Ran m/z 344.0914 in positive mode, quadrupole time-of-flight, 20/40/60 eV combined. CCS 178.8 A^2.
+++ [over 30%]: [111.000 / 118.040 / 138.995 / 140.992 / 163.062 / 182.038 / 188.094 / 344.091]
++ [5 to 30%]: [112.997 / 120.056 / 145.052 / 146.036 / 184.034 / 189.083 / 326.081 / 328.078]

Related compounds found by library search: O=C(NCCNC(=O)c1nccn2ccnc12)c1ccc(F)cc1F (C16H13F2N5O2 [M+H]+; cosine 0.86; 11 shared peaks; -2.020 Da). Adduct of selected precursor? [M+H]+. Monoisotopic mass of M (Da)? 343.0836. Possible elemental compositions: C16H14ClN5O2 (+1.5 ppm), C11H19FNO8P (+2.6 ppm), C11H22NO7PS (-3.9 ppm), C11H11F6N5O (-7.7 ppm); 87 CHNOPSFCl formulas within 10 ppm. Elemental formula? C16H14ClN5O2. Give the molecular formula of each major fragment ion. 163.062 C7H7N4O+, 138.995 C7H4ClO+, 111.000 C6H4Cl+. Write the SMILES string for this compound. O=C(NCCNC(=O)c1nccn2ccnc12)c1ccc(Cl)cc1. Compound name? 4-chloro-N-[2-({imidazo[1,2-a]pyrazin-8-yl}formamido)ethyl]benzamide.
